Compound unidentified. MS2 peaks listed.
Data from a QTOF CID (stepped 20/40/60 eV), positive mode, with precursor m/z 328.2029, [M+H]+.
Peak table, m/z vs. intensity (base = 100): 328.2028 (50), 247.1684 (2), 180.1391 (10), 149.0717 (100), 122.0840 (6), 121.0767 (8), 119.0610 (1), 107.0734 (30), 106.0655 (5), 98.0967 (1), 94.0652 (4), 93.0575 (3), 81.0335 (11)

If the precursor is [M+H]+, then M = 328.2029 - 1.0073 = 327.1956 Da.
Neutral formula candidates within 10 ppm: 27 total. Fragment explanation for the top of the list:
C16H26FN3O3 -0.6 ppm, 100%
C19H25N3O2 +2.9 ppm, 100%
C14H26ClN7 +5.5 ppm, 88%
C16H29N3O2S -7.4 ppm, 100%
C12H22FN9O +7.6 ppm, 100%
Parsimony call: C19H25N3O2 (+2.9 ppm, RDBE 9) beats C16H26FN3O3, which covers the fragments equally but needs more heteroatom kinds.
Fragment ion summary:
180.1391 C11H18NO+, loss of C8H8N2O
149.0717 C8H9N2O+, loss of C11H17NO
121.0767 C7H9N2+, loss of C12H17NO2
107.0734 C7H9N+, loss of C12H17N2O2
81.0335 C5H5O+, loss of C14H21N3O
Candidate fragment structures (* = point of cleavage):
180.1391 *N(Cc1ccoc1)C1CCCCC1
149.0717 *C(=O)NCc1ccncc1C
121.0767 *NCc1ccncc1C
107.0734 *Cc1ccncc1C
Output: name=1-cyclohexyl-1-[(furan-3-yl)methyl]-3-[(3-methylpyridin-4-yl)methyl]urea; formula=C19H25N3O2; smiles=Cc1cnccc1CNC(=O)N(Cc1ccoc1)C1CCCCC1
